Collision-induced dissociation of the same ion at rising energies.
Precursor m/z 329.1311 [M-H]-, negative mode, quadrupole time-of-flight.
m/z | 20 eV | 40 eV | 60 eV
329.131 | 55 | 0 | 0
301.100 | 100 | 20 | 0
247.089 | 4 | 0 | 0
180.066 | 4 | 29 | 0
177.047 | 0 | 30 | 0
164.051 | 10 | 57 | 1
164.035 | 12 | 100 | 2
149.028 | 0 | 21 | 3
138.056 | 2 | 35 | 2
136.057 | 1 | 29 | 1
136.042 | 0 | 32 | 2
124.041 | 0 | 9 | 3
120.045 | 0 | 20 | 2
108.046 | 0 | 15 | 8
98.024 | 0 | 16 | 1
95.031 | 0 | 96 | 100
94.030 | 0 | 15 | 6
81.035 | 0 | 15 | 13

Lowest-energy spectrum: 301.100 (C16H14FN2O3-) on top. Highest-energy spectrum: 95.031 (C6H4F-) on top.
{"fragments": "301.100 C16H14FN2O3-; 177.047 C9H6FN2O-; 164.051 C9H7FNO-; 164.035 C8H6NO3-; 149.028 C8H4FNO-; 138.056 C7H8NO2-; 136.057 C8H7FN-; 120.045 C7H6NO-", "formula": "C18H19FN2O3", "smiles": "Cc1occc1C(=O)NCC(=O)NC1(c2ccc(F)cc2)CCC1"}
